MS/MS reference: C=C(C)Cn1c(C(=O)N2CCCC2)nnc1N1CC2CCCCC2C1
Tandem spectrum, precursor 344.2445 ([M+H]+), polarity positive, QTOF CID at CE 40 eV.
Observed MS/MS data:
217.109:19% [C11H13N4O+];219.125:100% [C11H15N4O+];245.176:21% [C14H21N4+];248.151:16% [C12H18N5O+];273.172:50% [C15H21N4O+];288.183:49% [C15H22N5O+];290.199:49% [C15H24N5O+];344.245:92% [C19H30N5O+]
Collision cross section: 186.8
